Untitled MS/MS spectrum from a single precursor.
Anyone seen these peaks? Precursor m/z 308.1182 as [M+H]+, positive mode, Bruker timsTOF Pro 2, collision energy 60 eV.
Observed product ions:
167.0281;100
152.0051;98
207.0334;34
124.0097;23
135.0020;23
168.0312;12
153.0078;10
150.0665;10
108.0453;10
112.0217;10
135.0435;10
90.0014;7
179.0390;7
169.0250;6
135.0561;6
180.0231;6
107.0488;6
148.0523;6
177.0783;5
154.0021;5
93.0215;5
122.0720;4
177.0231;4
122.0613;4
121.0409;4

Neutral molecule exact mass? 307.1103
Assign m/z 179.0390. C7H7N4S+
Molecular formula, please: C13H17N5O2S
Rings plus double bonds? 8
Contained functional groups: amide, methoxy, thioether, pyridine
Compound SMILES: COc1ccc(-n2cnnc2SCC(=O)NC(C)C)cn1
